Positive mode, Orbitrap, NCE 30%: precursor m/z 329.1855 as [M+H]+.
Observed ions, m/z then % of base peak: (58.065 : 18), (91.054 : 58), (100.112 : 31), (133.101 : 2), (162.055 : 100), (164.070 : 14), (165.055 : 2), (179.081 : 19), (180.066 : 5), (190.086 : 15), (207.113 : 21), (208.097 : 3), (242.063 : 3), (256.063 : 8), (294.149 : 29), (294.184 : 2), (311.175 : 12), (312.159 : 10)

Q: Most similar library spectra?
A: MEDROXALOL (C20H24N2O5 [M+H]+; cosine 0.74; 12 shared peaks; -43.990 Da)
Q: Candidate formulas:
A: C19H24N2O3 (-1.4 ppm), C12H21FN8O2 (+3.3 ppm), C12H24N8OS (-3.5 ppm), C16H25FN2O4 (-4.9 ppm); 19 CHNOPSFCl formulas within 5 ppm
Q: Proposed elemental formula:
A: C19H24N2O3
Q: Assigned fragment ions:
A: 294.149 C19H20NO2+, 207.113 C11H15N2O2+, 190.086 C11H12NO2+, 179.081 C9H11N2O2+, 162.055 C9H8NO2+, 100.112 C6H14N+, 91.054 C7H7+, 58.065 C3H8N+
Q: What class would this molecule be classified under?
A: Benzene and substituted derivatives / Benzoic acids and derivatives
Q: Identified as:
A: labetalol
Q: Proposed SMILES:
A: CC(CCc1ccccc1)NCC(O)c1ccc(O)c(C(N)=O)c1
